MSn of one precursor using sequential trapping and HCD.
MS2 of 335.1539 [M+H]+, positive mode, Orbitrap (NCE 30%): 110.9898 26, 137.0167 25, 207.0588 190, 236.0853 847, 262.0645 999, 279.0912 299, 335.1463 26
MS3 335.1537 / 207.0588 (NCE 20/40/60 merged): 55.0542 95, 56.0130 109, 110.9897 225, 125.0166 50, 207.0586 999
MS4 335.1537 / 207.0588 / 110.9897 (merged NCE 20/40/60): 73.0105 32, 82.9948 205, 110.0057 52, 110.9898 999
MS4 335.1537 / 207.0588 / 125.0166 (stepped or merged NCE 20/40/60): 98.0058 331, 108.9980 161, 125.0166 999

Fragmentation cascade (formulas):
C16H23N4O2S+, minus C6H12N2O gives C10H11N2OS+, minus C5H6O gives C5H5N2S+
Question: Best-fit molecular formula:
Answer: C16H22N4O2S
Question: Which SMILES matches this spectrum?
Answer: CC(C)(C)NC(=O)N1CCCC(c2nnc(-c3ccsc3)o2)C1
